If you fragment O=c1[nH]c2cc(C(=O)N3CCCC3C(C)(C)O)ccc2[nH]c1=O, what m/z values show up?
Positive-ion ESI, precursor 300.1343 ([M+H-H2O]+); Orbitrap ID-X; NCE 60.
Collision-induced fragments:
strong (>30%): 105.044 112.112 [C7H14N+] 151.050 161.034 [C8H5N2O2+] 189.029 [C9H5N2O3+]
medium (5-30%): 96.044 [C5H6NO+] 106.028 133.039 [C7H5N2O+] 179.045
